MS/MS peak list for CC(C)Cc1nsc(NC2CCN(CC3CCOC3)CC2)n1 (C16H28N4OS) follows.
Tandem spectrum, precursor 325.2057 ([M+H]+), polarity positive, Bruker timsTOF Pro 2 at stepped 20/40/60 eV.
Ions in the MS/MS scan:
<pre>
m/z 70.065: 8
m/z 83.049: 3
m/z 96.081: 4
m/z 98.097: 73
m/z 166.123: 3
m/z 168.139: 9
m/z 210.106: 3
m/z 224.122: 4
m/z 325.206: 100
</pre>
CCS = 175.0
